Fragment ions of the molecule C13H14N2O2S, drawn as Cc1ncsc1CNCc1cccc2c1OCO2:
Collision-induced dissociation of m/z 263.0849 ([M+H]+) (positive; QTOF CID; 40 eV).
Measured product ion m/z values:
>30%: m/z 135.044	112.022
5-30%: m/z 105.034	85.011	79.055	77.039
